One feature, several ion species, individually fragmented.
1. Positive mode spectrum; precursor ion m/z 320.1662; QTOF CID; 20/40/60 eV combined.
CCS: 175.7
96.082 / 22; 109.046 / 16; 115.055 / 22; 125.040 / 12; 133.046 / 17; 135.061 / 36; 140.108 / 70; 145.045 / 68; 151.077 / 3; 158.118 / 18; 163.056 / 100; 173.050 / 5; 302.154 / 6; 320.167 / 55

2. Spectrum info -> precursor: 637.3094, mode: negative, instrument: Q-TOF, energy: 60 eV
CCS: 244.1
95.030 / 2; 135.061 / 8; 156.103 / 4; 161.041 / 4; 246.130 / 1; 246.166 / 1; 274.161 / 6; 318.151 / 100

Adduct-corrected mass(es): 319.1589 from 320.1662 as [M+H]+; 319.1583 from 637.3094 as [2M-H]-.
1. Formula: C18H22FNO3
2. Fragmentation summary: from the [M+H]+ precursor, 163.056 C10H8FO+, 145.045 C10H6F+, 140.108 C8H14NO+, 135.061 C9H8F+, 96.082 C6H10N+
3. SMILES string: O=C(O)CCC1CCCN(C(=O)C2CC2c2cccc(F)c2)C1
4. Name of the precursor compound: 3-{1-[2-(3-fluorophenyl)cyclopropanecarbonyl]piperidin-3-yl}propanoic acid
